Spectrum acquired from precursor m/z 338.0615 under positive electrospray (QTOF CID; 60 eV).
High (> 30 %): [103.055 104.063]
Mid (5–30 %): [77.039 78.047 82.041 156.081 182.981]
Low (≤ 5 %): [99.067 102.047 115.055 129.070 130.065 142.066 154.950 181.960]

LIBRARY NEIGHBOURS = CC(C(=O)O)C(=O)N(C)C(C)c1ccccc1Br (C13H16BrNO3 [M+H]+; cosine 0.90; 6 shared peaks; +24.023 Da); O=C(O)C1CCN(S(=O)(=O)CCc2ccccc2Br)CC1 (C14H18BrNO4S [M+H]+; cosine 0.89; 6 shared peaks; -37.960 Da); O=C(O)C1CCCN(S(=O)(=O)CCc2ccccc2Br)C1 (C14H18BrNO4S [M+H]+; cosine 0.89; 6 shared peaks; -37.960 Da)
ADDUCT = [M+H]+
NEUTRAL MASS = 337.0538
FORMULA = C13H16BrN5O
PRECURSOR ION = C13H17BrN5O+
SMILES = CNC(=O)NCc1cn(C(C)c2ccccc2Br)nn1
